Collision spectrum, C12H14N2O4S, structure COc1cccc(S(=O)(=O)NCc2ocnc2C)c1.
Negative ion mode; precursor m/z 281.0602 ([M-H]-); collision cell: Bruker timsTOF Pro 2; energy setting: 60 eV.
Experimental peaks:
92.0269 100 C6H4O-
107.0376 81
109.0292 65
93.0354 50 C6H5O-
82.0300 46 C4H4NO-
108.0218 39
171.0009 30
63.9630 10 O2S-
93.0446 8 C5H5N2-
64.9705 3 HO2S-
77.9654 3 NO2S-
106.0420 3 C7H6O-
186.0197 3
90.0360 3
186.0303 3
122.0638 2
122.0741 2
281.0585 2 C12H13N2O4S-
79.9809 2 H2NO2S-
